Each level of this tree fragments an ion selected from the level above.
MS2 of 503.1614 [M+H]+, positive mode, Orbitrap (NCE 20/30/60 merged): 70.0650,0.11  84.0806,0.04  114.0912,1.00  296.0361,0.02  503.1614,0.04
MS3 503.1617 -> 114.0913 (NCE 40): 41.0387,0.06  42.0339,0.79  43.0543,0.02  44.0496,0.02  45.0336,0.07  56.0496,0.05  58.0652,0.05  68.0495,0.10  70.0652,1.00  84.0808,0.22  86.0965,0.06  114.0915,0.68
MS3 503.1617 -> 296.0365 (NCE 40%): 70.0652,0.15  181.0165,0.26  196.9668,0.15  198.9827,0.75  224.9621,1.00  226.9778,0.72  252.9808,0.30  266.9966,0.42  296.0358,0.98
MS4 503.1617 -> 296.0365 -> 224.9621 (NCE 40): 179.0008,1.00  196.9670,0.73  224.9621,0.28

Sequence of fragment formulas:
C25H29Cl2N4O3+ -(C19H17Cl2N3O2)-> C6H12NO+
C25H29Cl2N4O3+ -(C12H17NO2)-> C13H12Cl2N3O+ -(C4H9N)-> C9H3Cl2N2O+
Q: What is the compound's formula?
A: C25H28Cl2N4O3
Q: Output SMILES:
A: O=C(NC(CCC)c1ccc(OCCN2CCOCC2)cc1)C(C#N)=Cc1nc(Cl)ccc1Cl
